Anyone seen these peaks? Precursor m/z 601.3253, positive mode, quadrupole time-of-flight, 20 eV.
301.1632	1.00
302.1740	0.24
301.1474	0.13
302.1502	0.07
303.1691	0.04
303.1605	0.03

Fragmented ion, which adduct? [2M+H]+
Anyone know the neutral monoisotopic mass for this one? 300.1586
Elemental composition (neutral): C16H20N4O2
